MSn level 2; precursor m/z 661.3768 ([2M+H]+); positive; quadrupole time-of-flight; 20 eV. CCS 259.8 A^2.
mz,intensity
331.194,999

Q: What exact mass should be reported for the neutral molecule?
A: 330.1856
Q: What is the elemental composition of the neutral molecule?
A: C18H23FN4O
